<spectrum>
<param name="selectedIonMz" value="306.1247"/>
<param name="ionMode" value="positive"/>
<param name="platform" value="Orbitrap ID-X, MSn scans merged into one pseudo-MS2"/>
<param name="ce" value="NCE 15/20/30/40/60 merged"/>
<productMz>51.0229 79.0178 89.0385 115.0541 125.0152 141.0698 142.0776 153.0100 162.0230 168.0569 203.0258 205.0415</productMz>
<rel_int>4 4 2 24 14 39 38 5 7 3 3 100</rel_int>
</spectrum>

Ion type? [M+H]+
Give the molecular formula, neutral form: C17H20ClNO2
Substructures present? secondary amine; benzene ring; furan; aryl chloride
Compound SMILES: Cc1c(Cl)cccc1-c1ccc(CNCC2CCCO2)o1
